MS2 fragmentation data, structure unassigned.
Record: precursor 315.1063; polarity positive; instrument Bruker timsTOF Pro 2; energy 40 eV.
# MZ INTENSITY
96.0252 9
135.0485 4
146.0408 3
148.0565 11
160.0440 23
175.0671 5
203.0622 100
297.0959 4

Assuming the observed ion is [M+H]+, M is 315.1063 - 1.0073 = 314.0990 Da.
Filtering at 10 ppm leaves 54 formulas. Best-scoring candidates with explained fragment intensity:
C13H13F3N4O2 -0.1 ppm, 100%
C14H17F2N2O2P -1.7 ppm, 100%
C16H12F2N4O +3.5 ppm, 100%
C10H22N2O5S2 +6.4 ppm, 100%
Fragment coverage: C16H12F2N4O equals C13H13F3N4O2. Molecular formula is C16H12F2N4O (+3.5 ppm, RDBE 12).
Subformula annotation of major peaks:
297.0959 C16H11F2N4+, loss of water (H2O)
203.0622 C11H8FN2O+, loss of C5H5FN2
175.0671 C10H8FN2+, loss of C6H5FN2O
Which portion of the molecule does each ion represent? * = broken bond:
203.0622 *C(=O)c1ccn(-c2ccc(F)cc2C)n1
175.0671 *c1ccn(-c2ccc(F)cc2C)n1
Identified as c1cc(F)nc(NC(=O)c2ccn(-c3ccc(F)cc3C)n2)c1 (molecular formula C16H12F2N4O).
